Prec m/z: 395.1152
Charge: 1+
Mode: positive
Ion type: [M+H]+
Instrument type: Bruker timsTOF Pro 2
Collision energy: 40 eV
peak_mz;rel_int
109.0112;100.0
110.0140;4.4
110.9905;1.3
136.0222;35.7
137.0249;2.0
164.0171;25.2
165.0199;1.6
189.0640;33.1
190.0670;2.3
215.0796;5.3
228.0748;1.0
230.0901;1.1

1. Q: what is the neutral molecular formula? C18H17F3N4OS
2. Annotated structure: C1CN(Cc2coc(-c3cccs3)n2)CCN1c1cc(C(F)(F)F)ccn1
